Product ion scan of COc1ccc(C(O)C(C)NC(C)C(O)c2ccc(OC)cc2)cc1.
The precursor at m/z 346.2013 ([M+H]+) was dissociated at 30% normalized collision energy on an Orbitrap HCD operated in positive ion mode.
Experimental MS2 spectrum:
tall (> 30 %): 121.065 [C8H9O+]	149.096 [C10H13O+]	164.107 [C10H14NO+]	310.180 [C20H24NO2+]. medium (5–30 %): 135.081 [C9H11O+]	147.081 [C10H11O+]	161.096 [C11H13O+]	162.092 [C10H12NO+]	165.091 [C10H13O2+]	174.092 [C11H12NO+]	188.107 [C12H14NO+]	189.115 [C12H15NO+]. short (≤ 5 %): 91.054 [C7H7+]	175.099 [C11H13NO+]	202.123 [C13H16NO+]	293.154 [C20H21O2+].
